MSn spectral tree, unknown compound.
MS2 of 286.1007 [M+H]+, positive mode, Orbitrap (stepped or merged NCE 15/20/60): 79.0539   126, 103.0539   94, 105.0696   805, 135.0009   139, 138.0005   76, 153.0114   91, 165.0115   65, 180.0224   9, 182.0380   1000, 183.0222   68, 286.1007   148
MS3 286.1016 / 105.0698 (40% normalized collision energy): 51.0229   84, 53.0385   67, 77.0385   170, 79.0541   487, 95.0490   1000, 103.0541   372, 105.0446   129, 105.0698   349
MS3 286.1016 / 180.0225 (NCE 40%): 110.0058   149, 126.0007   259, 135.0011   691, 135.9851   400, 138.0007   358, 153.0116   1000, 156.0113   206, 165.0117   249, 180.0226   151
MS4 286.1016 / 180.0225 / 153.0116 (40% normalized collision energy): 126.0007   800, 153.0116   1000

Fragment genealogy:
C15H16N3OS+, minus C7H7N3OS gives C8H9+
C15H16N3OS+, minus C8H10 gives C7H6N3OS+, minus CHN gives C6H5N2OS+
Q: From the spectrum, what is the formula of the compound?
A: C15H15N3OS
Q: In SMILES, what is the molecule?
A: CC(NCc1nc(=O)c2sccc2[nH]1)c1ccccc1
